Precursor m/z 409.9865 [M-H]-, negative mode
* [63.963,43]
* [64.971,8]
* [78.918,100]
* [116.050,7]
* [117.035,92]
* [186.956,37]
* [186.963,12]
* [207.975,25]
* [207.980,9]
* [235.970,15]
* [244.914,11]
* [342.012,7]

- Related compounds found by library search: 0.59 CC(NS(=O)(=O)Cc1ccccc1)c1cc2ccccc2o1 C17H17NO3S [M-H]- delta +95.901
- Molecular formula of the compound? C17H15BrFNO3S
- Annotated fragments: 186.956 C7H5BrF-; 78.918 Br-; 63.963 O2S-
- Substructure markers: 78.918 = bromide
- Functional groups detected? sulfonamide, benzene ring, furan, aryl fluoride, aryl bromide
- Which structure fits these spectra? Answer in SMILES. CC(NS(=O)(=O)Cc1ccc(Br)cc1F)c1cc2ccccc2o1
- Name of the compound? N-[1-(1-benzofuran-2-yl)ethyl]-1-(4-bromo-2-fluorophenyl)methanesulfonamide
- Which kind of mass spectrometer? Bruker timsTOF Pro 2
- CE: 40 eV
- CCS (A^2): 183.0
